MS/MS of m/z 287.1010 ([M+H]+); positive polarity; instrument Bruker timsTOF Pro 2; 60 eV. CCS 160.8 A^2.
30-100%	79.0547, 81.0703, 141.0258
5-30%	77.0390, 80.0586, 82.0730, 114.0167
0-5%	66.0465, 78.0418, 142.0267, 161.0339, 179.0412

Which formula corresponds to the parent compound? C13H13F3N2O2
Give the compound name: N-[2-oxo-5-(trifluoromethyl)-1,2-dihydropyridin-3-yl]cyclohex-3-ene-1-carboxamide
Resolved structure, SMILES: O=C(Nc1cc(C(F)(F)F)c[nH]c1=O)C1CC=CCC1
